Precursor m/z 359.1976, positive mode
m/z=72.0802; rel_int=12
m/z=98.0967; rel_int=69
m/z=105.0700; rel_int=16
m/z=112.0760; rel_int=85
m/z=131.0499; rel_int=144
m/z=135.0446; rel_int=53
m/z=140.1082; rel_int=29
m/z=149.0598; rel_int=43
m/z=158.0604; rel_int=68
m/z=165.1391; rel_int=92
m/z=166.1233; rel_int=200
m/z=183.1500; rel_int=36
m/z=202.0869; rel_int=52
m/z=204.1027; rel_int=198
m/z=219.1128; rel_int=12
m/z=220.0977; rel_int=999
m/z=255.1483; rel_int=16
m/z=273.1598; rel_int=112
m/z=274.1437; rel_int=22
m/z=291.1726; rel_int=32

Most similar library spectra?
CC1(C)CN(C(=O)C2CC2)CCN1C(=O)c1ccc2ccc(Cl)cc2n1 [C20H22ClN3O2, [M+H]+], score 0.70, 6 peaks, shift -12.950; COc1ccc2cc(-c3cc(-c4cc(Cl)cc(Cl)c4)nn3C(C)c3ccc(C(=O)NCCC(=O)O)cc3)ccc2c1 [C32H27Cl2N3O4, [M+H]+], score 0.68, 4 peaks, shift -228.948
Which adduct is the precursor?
[M+H]+
What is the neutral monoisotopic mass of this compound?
358.1893
Provide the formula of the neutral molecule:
C20H26N2O4
Elemental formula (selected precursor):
C20H27N2O4+
Assign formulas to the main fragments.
220.0977 C12H14NO3+, 204.1027 C12H14NO2+, 166.1233 C10H16NO+
Structural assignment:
CC1(C)CN(C(=O)C2CC2)CCN1C(=O)CCc1ccc(C(=O)O)cc1
Which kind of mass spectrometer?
Bruker timsTOF Pro 2
Collision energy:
40 eV
CCS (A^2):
176.0
